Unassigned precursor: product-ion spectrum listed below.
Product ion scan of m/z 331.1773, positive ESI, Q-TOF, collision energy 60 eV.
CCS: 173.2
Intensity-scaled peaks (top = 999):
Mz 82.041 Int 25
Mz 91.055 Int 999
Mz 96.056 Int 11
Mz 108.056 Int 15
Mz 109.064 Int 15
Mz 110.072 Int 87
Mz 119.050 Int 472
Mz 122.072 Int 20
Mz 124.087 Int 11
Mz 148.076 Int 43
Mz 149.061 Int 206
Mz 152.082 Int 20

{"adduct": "[M+H]+", "formula": "C17H22N4O3", "smiles": "COCc1ccccc1C(=O)N(C)CC1OCCC1c1ncn[nH]1"}
